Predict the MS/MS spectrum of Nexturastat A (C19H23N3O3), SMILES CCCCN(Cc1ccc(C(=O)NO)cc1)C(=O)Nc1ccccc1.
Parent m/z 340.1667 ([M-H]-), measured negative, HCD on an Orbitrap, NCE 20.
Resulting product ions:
41.998:8 57.993:2 92.050:5 221.129:100 297.160:3 323.163:4 340.165:90
